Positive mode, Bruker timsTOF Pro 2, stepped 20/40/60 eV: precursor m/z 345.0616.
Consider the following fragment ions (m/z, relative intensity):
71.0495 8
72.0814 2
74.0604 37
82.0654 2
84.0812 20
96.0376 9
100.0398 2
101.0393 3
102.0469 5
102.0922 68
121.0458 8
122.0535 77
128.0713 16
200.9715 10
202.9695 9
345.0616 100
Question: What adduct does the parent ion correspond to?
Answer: [M+H]+
Question: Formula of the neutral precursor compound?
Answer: C14H18BrFN2O2
Question: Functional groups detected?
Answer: urea, benzene ring, aryl fluoride, aryl bromide
Question: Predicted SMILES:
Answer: CN(C(=O)NCCc1ccc(F)c(Br)c1)C1CCOC1
